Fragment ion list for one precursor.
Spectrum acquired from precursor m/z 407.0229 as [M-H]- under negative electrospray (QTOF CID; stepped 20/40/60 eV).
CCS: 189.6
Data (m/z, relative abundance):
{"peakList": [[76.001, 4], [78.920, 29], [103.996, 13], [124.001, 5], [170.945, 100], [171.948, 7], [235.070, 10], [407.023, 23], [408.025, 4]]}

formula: C15H16BrF3N2O3
groups: amide, benzene ring, piperidine, trifluoromethyl, aryl bromide
smiles: O=C(NCC(F)(F)F)C(=O)N1CCC(Oc2cccc(Br)c2)CC1
name: 2-[4-(3-bromophenoxy)piperidin-1-yl]-2-oxo-N-(2,2,2-trifluoroethyl)acetamide
